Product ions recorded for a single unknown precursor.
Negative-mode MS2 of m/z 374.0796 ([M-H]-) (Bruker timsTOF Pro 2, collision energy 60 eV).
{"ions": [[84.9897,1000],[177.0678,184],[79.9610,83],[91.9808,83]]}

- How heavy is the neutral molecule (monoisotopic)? 375.0864
- Precursor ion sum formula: C15H15F3N3O3S-
- Neutral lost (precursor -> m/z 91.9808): C14H13F3N2O
- So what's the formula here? C15H16F3N3O3S
- Substructures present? sulfonamide; benzene ring; imidazole; trifluoromethyl
- Report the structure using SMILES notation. O=S(=O)(NCC1CCc2nccn2C1)c1ccccc1OC(F)(F)F
